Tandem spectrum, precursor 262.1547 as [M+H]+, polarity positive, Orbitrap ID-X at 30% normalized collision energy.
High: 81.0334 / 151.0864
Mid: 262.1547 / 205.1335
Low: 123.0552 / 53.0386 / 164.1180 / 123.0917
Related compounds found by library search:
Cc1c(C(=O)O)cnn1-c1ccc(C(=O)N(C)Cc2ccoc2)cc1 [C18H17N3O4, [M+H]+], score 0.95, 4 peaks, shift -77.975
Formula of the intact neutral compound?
C14H19N3O2
Fragment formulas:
151.0864 C8H11N2O+, 123.0552 C6H7N2O+, 81.0334 C5H5O+
Give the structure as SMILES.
CCn1nc(C)c(C(=O)N(C)Cc2ccoc2)c1C
